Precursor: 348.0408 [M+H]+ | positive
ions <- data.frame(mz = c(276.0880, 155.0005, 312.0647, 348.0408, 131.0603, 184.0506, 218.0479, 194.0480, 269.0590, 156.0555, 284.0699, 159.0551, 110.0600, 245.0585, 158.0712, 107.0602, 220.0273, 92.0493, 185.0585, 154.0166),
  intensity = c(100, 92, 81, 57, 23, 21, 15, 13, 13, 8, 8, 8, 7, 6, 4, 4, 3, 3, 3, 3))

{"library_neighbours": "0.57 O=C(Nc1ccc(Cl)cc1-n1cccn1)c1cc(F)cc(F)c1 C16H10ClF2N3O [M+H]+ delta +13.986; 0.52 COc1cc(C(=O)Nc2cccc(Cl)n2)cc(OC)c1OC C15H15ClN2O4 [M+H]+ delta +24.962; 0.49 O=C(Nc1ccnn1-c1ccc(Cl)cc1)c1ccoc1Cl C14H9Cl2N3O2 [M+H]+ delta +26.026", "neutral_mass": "347.0341", "formula": "C15H11Cl2N5O", "fragments": "312.0647 C15H11ClN5O+; 276.0880 C15H10N5O+; 184.0506 C10H6N3O+", "smiles": "O=c1c(Cl)c(NCc2ccccn2)cnn1-c1cccc(Cl)n1", "instrument": "Orbitrap ID-X", "collision_energy": "NCE 30%"}
